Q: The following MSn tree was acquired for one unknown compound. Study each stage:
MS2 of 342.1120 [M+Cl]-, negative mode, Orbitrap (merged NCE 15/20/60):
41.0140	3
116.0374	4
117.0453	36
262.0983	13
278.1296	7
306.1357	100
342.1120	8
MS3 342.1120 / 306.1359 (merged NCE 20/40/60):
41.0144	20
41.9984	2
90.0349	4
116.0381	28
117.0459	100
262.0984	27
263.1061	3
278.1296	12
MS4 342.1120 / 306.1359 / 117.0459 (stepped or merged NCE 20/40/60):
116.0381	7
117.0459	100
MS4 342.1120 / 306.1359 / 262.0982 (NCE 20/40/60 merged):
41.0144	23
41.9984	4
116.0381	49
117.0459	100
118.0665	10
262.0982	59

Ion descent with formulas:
C17H17ClN5O-, minus ClH gives C17H16N5O-, minus CH4N2 gives C16H12N3O-
Formula: C17H17N5O
Smiles: n1nncn1-c1cccc(C(=O)Nc2ccc(C(C)C)cc2)c1
